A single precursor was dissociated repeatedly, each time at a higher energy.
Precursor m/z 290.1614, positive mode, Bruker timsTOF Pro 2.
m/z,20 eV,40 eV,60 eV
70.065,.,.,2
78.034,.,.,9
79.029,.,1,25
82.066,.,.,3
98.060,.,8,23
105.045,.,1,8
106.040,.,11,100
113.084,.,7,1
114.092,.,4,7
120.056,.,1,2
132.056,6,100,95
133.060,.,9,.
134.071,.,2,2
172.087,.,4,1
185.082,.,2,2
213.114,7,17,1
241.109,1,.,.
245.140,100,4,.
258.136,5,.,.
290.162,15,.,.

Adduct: [M+H]+
Fragments: 245.140 C13H17N4O+; 213.114 C12H13N4+; 132.056 C7H6N3+; 98.060 C5H8NO+; 79.029 C4H3N2+
Formula: C14H19N5O2
Smiles: c1(CN2CCCC2(COC)C(N)=O)cn2cccnc2n1
